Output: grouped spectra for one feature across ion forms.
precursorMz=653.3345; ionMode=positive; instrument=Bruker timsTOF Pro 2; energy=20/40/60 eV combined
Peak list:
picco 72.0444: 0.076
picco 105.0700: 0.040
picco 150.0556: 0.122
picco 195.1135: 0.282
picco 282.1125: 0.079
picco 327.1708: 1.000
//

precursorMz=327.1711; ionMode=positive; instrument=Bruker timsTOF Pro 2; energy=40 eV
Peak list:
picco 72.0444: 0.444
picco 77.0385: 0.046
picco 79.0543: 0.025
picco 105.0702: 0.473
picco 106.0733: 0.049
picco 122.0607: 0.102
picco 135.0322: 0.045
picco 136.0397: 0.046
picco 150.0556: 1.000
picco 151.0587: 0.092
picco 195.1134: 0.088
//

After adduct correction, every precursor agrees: 326.1636 from 653.3345 as [2M+H]+; 326.1638 from 327.1711 as [M+H]+.
Elemental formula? C19H22N2O3. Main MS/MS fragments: from the [M+H]+ precursor, 195.1134 C10H15N2O2+; 150.0556 C8H8NO2+; 122.0607 C7H8NO+; 105.0702 C8H9+; 72.0444 C3H6NO+. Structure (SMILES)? COc1cc(C(=O)N(C)C)ccc1NC(=O)Cc1ccccc1C.
